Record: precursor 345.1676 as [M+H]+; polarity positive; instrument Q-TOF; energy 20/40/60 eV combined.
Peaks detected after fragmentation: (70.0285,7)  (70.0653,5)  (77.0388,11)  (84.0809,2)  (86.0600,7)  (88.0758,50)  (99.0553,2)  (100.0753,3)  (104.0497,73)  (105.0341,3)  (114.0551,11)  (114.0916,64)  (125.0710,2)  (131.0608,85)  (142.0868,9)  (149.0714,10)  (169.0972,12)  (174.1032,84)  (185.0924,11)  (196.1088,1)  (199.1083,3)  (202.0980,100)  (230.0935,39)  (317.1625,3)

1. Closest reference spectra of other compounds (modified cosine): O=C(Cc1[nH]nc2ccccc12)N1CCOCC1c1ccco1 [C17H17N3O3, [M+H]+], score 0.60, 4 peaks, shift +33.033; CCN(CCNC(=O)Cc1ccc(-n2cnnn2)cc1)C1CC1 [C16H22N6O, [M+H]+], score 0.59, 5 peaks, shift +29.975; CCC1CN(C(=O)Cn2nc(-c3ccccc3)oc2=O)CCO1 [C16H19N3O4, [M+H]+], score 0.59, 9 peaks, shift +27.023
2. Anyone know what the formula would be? C16H20N6O3
3. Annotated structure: CC(NC(=O)Cn1nnc(-c2ccccc2)n1)C(=O)N1CCOCC1
